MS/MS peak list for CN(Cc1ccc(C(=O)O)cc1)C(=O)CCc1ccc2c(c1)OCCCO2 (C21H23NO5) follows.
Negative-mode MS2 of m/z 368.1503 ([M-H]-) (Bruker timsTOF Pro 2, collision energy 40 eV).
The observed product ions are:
# abundant (> 30 %)
121.0295
# less abundant (5–30 %)
162.0925,234.1132,268.1341,283.1213,296.1285
# low abundance (≤ 5 %)
93.0339,105.0703,134.0380,146.0606,147.0449,177.0918
